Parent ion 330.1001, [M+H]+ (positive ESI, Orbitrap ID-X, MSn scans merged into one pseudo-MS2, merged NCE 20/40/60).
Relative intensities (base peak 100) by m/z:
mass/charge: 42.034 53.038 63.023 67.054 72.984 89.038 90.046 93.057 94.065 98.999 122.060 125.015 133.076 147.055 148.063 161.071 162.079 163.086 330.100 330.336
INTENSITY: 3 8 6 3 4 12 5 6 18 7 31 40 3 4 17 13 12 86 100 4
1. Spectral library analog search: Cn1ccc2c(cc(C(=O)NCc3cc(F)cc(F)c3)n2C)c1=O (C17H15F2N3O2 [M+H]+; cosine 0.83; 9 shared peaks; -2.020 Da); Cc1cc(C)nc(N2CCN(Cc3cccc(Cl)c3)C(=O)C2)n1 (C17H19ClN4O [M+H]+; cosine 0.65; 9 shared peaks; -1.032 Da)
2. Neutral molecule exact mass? 329.0931
3. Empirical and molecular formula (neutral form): C17H16ClN3O2
4. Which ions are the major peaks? 163.086 C9H11N2O+; 161.071 C9H9N2O+; 125.015 C7H6Cl+; 90.046 C7H6+; 89.038 C7H5+
5. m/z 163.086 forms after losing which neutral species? C8H6ClNO
6. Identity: N-[(3-CHLOROPHENYL)METHYL]-1,5-DIMETHYL-4-OXO-1H,4H,5H-PYRROLO[3,2-C]PYRIDINE-2-CARBOXAMIDE
7. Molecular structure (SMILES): Cn1ccc2c(cc(C(=O)NCc3cccc(Cl)c3)n2C)c1=O
